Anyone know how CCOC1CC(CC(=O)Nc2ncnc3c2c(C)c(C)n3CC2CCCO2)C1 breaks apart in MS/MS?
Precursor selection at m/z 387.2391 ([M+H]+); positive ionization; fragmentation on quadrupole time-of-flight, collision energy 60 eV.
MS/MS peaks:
71.050 / 2% C4H7O+, 97.065 / 4% C6H9O+, 119.061 / 4%, 136.087 / 3%, 146.072 / 32% C8H8N3+, 161.083 / 3% C8H9N4+, 162.091 / 4%, 163.098 / 100% C8H11N4+, 174.103 / 2% C10H12N3+, 175.098 / 3% C9H11N4+, 176.106 / 5%, 187.100 / 2%, 189.078 / 11% C9H9N4O+, 247.156 / 37% C13H19N4O+, 273.135 / 3% C14H17N4O2+
